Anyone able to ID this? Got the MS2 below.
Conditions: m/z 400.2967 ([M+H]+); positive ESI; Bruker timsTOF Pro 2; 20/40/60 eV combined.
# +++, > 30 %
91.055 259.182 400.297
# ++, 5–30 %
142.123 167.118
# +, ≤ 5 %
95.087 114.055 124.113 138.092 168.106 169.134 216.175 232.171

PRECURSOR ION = C24H38N3O2+
FORMULA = C24H37N3O2
GROUPS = tertiary amine, urea, benzene ring, piperidine, pyrrolidine
SMILES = CCC1(CNC(=O)N2CCC3(CCCOC3)C2)CCN(Cc2ccccc2)CC1
